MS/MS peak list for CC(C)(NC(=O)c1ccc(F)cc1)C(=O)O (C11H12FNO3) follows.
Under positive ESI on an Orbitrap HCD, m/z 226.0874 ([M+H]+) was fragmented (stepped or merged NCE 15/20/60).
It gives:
mass/charge  Relative
58.0650  34.3
95.0289  3.9
113.0394  30.6
123.0240  100.0
180.0820  15.1
208.0770  2.8
226.0875  8.2
